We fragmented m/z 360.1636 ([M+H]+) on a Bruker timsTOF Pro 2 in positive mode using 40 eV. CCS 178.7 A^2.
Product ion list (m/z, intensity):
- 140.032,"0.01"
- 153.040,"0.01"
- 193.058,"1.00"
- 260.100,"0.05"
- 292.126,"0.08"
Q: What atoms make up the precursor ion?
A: C18H20F2N5O+
Q: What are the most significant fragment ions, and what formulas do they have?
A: 292.126 C15H16F2N3O+, 260.100 C14H12F2N3+, 193.058 C10H7F2N2+
Q: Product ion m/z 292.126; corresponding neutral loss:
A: C3H4N2
Q: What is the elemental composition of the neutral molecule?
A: C18H19F2N5O
Q: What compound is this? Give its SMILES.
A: c1cc(CN2CC(OC)CC2c2ncc[nH]2)nn1-c1c(F)cccc1F
